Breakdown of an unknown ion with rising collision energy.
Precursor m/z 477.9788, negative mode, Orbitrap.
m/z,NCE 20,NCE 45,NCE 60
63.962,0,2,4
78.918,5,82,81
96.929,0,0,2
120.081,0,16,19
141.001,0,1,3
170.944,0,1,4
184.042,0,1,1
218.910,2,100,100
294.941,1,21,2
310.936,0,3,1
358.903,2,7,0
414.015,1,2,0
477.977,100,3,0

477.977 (C20H17BrNO4S2-) dominates at low energy and 218.910 (C6H4BrO2S-) at high energy.
How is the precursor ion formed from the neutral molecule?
[M-H]-
Main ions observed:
218.910 C6H4BrO2S-, 120.081 C8H10N-, 78.918 Br-
Formula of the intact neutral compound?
C20H18BrNO4S2
Inferred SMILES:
c1(C)ccc(NS(=O)(=O)c2cccc(S(=O)(=O)c3ccc(Br)cc3)c2)c(C)c1
Which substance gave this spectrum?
3-[(4-bromophenyl)sulfonyl]-N-(2,4-dimethylphenyl)benzenesulfonamide
